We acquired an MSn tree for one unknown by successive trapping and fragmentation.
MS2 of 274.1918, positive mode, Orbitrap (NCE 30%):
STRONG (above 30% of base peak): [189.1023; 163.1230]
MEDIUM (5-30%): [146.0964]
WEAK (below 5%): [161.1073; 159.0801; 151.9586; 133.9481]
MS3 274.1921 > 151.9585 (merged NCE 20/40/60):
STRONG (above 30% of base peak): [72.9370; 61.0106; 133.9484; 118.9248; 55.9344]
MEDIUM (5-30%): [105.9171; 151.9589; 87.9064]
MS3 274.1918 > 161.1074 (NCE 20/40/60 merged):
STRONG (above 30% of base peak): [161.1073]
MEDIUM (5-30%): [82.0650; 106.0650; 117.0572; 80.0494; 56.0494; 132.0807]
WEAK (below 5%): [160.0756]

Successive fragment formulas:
C16H24N3O+ -(C6H11NO)-> C10H13N2+
adduct: [M+H]+
formula: C16H23N3O
smiles: O=C(NC1CCCC1)N1CCC(c2ccccn2)CC1
